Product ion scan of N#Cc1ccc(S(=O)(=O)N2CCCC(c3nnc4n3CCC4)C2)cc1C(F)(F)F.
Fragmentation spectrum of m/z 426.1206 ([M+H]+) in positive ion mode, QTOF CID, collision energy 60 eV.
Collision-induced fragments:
# mass | Int. [%]
68.0501 | 2
82.0657 | 2
83.0738 | 3
108.0562 | 3
110.0716 | 37
123.0795 | 13
123.0923 | 7
134.0718 | 3
136.0875 | 100
148.0875 | 3
149.0946 | 7
150.1029 | 11
162.1031 | 9
163.1038 | 7
164.1105 | 5
191.1298 | 5
